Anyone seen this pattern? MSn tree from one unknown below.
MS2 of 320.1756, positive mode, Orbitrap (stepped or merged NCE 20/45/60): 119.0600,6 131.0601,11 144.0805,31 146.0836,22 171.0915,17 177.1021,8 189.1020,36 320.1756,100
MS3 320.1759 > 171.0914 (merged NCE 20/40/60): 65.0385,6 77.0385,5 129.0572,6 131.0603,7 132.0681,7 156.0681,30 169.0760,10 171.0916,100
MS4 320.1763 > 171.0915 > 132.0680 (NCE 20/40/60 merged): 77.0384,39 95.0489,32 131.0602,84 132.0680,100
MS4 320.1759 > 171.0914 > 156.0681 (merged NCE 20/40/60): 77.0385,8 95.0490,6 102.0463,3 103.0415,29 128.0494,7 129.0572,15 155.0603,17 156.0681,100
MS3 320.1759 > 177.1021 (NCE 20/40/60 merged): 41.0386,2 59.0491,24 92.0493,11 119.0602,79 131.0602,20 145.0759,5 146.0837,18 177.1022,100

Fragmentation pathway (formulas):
C20H22N3O+ -(C9H11NO)-> C11H11N2+ -(C3H3)-> C8H8N2+
C20H22N3O+ -(C9H11NO)-> C11H11N2+ -(CH3)-> C10H8N2+
C20H22N3O+ -(C10H9N)-> C10H13N2O+
Adduct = [M+H]+
Formula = C20H21N3O
Smiles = Cc1[nH]c2ccccc2c1Cc1nc2ccccc2n1CC(C)O
